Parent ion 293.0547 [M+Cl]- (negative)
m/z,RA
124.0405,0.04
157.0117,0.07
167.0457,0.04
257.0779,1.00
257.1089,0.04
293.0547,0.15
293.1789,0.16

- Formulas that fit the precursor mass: C6H10F4N6O (+0.3 ppm), C10H14N2O6 (+0.4 ppm), C11H18N2OS2 (-2.9 ppm), C11H12F6 (+3.8 ppm); 15 CHNOPSFCl formulas within 5 ppm
- Candidate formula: C10H14N2O6
- Annotated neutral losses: ClH (hydrogen chloride) to 257.0779
- Can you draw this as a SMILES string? Cc1cn(C2OC(CO)C(O)C2O)c(=O)[nH]c1=O
- Assigned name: 5-Methyluridine
- Reported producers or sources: Ctenodiscus crispatus
- Instrument: Orbitrap ID-X
- CE: NCE 20%
